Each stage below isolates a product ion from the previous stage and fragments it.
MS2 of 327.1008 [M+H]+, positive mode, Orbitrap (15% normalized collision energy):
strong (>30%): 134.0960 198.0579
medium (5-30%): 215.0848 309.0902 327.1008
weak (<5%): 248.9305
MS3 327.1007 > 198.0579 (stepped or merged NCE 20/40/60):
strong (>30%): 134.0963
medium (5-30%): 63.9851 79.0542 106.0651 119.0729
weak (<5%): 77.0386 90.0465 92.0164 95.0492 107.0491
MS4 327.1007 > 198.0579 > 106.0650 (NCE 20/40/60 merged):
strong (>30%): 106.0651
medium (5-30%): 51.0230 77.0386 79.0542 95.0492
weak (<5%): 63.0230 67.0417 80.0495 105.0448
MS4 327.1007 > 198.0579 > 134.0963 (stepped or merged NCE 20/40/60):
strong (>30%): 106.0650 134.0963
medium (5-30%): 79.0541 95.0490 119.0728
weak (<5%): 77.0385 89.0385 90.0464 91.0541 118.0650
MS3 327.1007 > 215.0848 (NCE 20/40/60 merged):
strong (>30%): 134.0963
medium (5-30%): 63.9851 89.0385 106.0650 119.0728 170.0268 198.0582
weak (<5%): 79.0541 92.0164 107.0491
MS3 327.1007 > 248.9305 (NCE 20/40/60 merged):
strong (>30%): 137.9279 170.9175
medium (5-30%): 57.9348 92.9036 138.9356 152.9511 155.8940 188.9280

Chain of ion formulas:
C14H19N2O5S+ -(C5H7NO3)-> C9H12NO2S+ -(C2H4O2S)-> C7H8N+
C14H19N2O5S+ -(C5H4O3)-> C9H15N2O2S+
Question: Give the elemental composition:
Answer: C14H18N2O5S
Question: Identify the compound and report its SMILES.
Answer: CCNS(=O)(=O)c1ccc(CNC(=O)C2(C(=O)O)CC2)cc1
